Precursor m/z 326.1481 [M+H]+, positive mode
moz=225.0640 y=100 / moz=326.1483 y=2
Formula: C16H18F3N3O
Smiles: FC(F)(F)c1ccn(-c2ccc(CNC3CCOCC3)cc2)n1
Instrument: Bruker timsTOF Pro 2
Collision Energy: 20 eV
Ccs: 184.6
